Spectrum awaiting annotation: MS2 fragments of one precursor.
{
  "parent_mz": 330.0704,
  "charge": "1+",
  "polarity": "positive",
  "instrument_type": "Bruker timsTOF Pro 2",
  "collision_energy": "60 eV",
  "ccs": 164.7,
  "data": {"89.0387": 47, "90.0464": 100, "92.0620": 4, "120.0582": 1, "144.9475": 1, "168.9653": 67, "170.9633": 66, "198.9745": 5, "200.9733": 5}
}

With [M+H]+ as the ion type, we get M = 330.0704 - 1.0073 = 329.0631.
Elemental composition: C14H20BrNO3, +1.4 ppm, RDBE 5.
Product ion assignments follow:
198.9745 C8H8BrO+, loss of C6H13NO2
168.9653 C7H6Br+, loss of C7H15NO3
92.0620 C7H8+, loss of C7H13BrNO3
90.0464 C7H6+, loss of C7H15BrNO3
89.0387 C7H5+, loss of C7H16BrNO3
Formula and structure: C14H20BrNO3; COc1cc(Br)ccc1CN1CC(OC)CC1CO
